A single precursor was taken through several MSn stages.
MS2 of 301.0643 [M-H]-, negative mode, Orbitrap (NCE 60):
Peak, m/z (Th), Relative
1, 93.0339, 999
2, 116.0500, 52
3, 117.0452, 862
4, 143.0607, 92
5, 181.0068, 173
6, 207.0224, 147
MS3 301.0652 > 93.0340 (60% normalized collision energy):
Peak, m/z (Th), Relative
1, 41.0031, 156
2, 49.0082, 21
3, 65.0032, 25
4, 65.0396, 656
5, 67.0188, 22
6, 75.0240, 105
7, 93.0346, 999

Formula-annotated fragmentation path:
C15H13N2O3S- -(C9H8N2O2S)-> C6H5O-
Question: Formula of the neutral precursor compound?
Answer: C15H14N2O3S
Question: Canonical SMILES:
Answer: O=S(=O)(CCOc1ccccc1)c1nc2ccccc2[nH]1
